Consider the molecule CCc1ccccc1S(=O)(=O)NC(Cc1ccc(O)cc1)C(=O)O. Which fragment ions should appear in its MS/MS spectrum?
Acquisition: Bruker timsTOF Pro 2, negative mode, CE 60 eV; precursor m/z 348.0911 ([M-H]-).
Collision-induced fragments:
**small peaks [≤ 5 %]** 91.0570 [C7H7-]
**mid-size peaks [5–30 %]** 121.0657 [C8H9O-], 78.9751 [HNO2S-], 105.0705 [C8H9-], 105.0735, 184.0546, 72.0094 [C2H2NO2-], 169.0383
**big peaks [> 30 %]** 119.0505 [C8H7O-], 63.9626 [O2S-], 184.0440 [C8H10NO2S-], 169.0323 [C8H9O2S-]
Ion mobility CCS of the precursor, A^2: 180.7
